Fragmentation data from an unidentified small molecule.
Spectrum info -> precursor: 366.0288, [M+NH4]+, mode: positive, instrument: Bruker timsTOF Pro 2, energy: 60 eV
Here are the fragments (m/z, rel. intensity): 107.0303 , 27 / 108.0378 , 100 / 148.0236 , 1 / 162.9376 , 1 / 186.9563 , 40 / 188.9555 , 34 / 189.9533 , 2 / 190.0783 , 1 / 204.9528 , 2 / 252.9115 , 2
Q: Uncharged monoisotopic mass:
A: 347.9943
Q: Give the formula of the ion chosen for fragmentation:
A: C12H18BrFN3O2S+
Q: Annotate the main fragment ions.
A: 186.9563 C7H5BrF+; 108.0378 C7H5F+; 107.0303 C7H4F+
Q: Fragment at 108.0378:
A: C7H5F+
Q: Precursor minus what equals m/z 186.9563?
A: C5H13N3O2S
Q: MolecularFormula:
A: C12H14BrFN2O2S
Q: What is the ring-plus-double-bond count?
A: 6
Q: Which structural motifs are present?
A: nitrile, sulfonamide, benzene ring, aryl fluoride, aryl bromide
Q: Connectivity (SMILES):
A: Cc1cc(F)c(Br)cc1S(=O)(=O)N(C)C(C)CC#N
